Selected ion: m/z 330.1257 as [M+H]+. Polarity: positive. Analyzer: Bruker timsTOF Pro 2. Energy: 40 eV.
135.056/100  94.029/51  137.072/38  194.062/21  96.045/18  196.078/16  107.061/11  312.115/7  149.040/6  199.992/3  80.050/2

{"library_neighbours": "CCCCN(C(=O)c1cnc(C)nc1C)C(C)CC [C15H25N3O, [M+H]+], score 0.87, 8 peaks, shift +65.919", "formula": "C17H16FN3O3", "groups": "carboxylic acid; amide; benzene ring; pyrimidine; aryl fluoride", "smiles": "Cc1ncc(C(=O)N2CCc3cc(F)c(C(=O)O)cc3C2)c(C)n1"}
